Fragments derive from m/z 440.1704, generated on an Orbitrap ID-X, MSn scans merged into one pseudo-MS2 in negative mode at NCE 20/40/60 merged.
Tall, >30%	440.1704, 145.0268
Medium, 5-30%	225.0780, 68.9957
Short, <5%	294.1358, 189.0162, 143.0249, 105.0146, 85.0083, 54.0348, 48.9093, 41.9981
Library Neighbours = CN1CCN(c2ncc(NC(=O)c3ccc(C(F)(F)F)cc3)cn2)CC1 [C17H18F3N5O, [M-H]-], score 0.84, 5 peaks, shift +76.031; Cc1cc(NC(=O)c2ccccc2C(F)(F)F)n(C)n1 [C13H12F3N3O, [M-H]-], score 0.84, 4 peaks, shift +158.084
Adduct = [M-H]-
Candidate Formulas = C23H22F3N5O (+0.1 ppm), C15H24ClF4N9 (-0.6 ppm), C20H31F4NOS2 (-1.5 ppm), C13H31F3N5O4PS (-2.2 ppm), C14H30F3N3O7S (+4.6 ppm); 78 CHNOPSFCl formulas within 5 ppm
Formula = C23H22F3N5O
Diagnostic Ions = 41.9981 = cyanate
Smiles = CN1CCN(c2ccc(-c3cccc(NC(=O)c4ccc(C(F)(F)F)cc4)c3)nn2)CC1
